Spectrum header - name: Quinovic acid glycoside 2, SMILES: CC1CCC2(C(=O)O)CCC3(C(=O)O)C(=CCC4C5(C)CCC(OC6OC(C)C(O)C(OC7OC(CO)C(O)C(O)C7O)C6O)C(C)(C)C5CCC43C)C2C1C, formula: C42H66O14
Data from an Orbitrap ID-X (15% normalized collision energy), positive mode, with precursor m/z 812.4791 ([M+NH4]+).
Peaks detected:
TALL (above 30% of base peak): 469.3316 [C30H45O4+], 487.3421 [C30H47O5+], 423.3265 [C29H43O2+]
MEDIUM (5-30%): 273.0972 [C12H17O7+], 145.0494 [C6H9O4+], 75.0438 [C3H7O2+], 129.0545 [C6H9O3+], 441.3367 [C29H45O3+]
